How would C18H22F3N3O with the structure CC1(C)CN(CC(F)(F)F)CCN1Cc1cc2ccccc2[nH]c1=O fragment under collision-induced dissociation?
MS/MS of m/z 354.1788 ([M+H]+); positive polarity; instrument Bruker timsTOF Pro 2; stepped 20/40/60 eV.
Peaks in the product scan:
103.0547:6 115.0547:5 128.0498:4 130.0654:46 158.0605:100 354.1793:65
